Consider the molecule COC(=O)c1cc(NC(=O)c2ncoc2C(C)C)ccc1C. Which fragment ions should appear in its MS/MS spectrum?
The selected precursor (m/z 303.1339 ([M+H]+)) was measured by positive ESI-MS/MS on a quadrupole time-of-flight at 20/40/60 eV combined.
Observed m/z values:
+++ (over 30%): 138.055 [C7H8NO2+] 271.109 [C15H15N2O3+]
++ (5 to 30%): 82.065 [C5H8N+]
+ (up to 5%): 96.008 [C4H2NO2+] 110.060 [C6H8NO+] 303.135 [C16H19N2O4+]
CCS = 176.0
